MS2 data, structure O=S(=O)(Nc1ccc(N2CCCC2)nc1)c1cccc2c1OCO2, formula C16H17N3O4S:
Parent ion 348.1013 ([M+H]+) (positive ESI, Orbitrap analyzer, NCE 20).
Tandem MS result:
- 162.1025=5 "C9H12N3+"
- 163.1104=13 "C9H13N3+"
- 348.1011=100 "C16H18N3O4S+"
